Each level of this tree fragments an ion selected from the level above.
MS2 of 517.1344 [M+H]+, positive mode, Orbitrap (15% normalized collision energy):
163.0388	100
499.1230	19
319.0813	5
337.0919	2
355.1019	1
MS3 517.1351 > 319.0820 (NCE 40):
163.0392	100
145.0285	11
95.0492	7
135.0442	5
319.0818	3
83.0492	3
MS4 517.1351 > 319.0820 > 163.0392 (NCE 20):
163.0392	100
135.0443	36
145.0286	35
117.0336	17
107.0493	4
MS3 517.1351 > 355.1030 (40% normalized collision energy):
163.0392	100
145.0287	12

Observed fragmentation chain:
C25H25O12+ -(C9H10O5)-> C16H15O7+ -(C7H8O4)-> C9H7O3+
C25H25O12+ -(C9H6O3)-> C16H19O9+
{"formula": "C25H24O12", "np_class": "Shikimates and Phenylpropanoids; Phenylpropanoids (C6-C3)", "smiles": "O=C(C=Cc1ccc(O)c(O)c1)OC1CC(O)(C(=O)O)CC(OC(=O)C=Cc2ccc(O)c(O)c2)C1O", "name": "Dicaffeoylquinic acid"}
